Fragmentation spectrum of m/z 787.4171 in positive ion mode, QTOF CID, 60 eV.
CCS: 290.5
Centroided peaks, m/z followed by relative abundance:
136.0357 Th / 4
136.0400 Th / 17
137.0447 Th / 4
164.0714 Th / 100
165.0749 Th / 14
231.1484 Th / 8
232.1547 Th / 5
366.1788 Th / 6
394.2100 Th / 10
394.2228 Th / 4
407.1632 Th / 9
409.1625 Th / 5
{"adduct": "[2M+H]+", "precursor_ion": "C46H55N6O6+", "formula": "C23H27N3O3", "groups": "amide, methoxy, benzene ring, pyridine, indole, piperidine", "smiles": "CCOc1nc(C)ccc1C(=O)N1CCC(c2c[nH]c3ccc(OC)cc23)CC1"}
